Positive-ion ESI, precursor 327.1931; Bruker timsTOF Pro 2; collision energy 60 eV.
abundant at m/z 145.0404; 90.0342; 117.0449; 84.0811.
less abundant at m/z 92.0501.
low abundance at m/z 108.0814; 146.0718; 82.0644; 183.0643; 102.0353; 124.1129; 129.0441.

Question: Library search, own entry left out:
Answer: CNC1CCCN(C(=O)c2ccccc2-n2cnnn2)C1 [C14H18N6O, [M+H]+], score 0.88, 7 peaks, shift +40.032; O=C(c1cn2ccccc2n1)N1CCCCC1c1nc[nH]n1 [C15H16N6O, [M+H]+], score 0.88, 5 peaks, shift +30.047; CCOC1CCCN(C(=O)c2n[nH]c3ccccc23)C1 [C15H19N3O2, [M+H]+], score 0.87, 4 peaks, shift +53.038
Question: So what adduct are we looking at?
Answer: [M+H]+
Question: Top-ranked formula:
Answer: C17H22N6O
Question: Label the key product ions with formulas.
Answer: 124.1129 C8H14N+; 108.0814 C7H10N+; 102.0353 C7H4N+; 92.0501 C6H6N+; 90.0342 C6H4N+; 84.0811 C5H10N+; 82.0644 C5H8N+
Question: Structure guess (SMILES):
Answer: O=C(c1ccccc1-n1cnnn1)N1CCCC(N2CCCC2)C1
Question: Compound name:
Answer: 3-(pyrrolidin-1-yl)-1-[2-(1H-1,2,3,4-tetrazol-1-yl)benzoyl]piperidine
